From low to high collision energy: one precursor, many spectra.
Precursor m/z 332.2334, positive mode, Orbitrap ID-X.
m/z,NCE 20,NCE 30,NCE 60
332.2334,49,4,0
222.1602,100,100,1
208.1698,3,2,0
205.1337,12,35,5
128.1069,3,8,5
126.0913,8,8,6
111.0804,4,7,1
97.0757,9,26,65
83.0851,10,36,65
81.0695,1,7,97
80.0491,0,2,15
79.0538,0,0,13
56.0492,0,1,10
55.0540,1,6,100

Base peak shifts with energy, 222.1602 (C12H20N3O+) first, then 55.0540 (C4H7+) at the top of the ramp.
1. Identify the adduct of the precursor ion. [M+H]+
2. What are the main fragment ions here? 222.1602 C12H20N3O+, 205.1337 C12H17N2O+, 97.0757 C5H9N2+, 83.0851 C6H11+, 81.0695 C6H9+, 80.0491 C5H6N+, 79.0538 C6H7+, 55.0540 C4H7+
3. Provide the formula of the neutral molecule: C19H29N3O2
4. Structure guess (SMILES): O=C(CC1CCCC1)NC1CCC(c2nc(CC3CC3)no2)CC1
